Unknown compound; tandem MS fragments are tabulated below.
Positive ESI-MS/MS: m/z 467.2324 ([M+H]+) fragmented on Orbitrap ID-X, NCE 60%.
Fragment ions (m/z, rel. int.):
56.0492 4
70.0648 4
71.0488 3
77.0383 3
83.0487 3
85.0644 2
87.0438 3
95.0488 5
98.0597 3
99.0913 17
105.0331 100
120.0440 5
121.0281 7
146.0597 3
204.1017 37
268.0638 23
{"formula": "C22H34N4O5S", "smiles": "CCC(C)NC(=O)CN1CCN(C(=O)c2ccc(S(=O)(=O)NCC3CCCO3)cc2)CC1"}
